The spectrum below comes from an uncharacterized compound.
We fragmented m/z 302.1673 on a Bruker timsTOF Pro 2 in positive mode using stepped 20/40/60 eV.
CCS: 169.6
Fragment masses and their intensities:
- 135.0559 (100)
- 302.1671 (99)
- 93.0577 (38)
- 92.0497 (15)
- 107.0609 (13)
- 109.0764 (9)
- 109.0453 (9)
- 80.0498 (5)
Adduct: [M+H]+
Formula: C17H20FN3O
Smiles: CC(C)(CNC(=O)NCc1cccnc1)c1ccccc1F
